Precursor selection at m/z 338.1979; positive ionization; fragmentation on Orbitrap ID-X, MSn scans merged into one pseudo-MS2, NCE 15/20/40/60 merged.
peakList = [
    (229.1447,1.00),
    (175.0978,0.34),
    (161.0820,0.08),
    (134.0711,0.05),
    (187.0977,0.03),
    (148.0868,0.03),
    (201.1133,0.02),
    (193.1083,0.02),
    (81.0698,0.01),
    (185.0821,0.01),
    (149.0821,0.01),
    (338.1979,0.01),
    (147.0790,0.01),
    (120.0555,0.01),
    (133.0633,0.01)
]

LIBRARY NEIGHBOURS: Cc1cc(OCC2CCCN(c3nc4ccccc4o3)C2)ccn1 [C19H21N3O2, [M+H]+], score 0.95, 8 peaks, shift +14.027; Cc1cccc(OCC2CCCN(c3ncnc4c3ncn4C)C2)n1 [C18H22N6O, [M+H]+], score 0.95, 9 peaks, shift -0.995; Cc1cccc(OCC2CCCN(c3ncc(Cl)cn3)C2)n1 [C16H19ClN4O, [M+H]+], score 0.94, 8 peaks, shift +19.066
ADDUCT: [M+H]+
FORMULA: C19H23N5O
SMILES: Cc1cccc(OCC2CCCN(c3nc4cccnc4n3C)C2)n1
